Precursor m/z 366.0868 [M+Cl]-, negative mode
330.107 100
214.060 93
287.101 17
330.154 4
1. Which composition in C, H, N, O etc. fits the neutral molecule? C16H17N3O5
2. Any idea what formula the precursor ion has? C16H17ClN3O5-
3. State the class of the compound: Pyrimidine nucleosides / Pyrimidine 2-deoxyribonucleosides
4. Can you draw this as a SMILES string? O=C(Nc1ccn(C2CC(O)C(CO)O2)c(=O)n1)c1ccccc1
5. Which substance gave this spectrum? N4-Benzoyl-2'-deoxycytidine
6. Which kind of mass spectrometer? Orbitrap ID-X
7. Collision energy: 20% (normalized)
